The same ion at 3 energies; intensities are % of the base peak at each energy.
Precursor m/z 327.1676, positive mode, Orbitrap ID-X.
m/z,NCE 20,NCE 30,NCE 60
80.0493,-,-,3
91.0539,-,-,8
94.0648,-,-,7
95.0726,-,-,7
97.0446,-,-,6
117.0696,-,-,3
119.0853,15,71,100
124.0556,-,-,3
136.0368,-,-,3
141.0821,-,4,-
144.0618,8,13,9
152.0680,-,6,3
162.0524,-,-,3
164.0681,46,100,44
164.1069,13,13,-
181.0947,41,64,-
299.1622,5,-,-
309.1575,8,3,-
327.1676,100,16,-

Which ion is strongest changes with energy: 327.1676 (C17H22F3N2O+) at the low end, 119.0853 (C9H11+) at the high end.
{"adduct": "[M+H]+", "fragments": "181.0947 C7H12F3N2+; 164.1069 C10H14NO+; 164.0681 C7H9F3N+; 144.0618 C7H8F2N+; 119.0853 C9H11+", "formula": "C17H21F3N2O", "smiles": "CCc1cccc(CC(=O)NCC23CNCC2(C(F)(F)F)C3)c1", "name": "rac-2-(3-ethylphenyl)-N-{[(1R,5S)-5-(trifluoromethyl)-3-azabicyclo[3.1.0]hexan-1-yl]methyl}acetamide"}
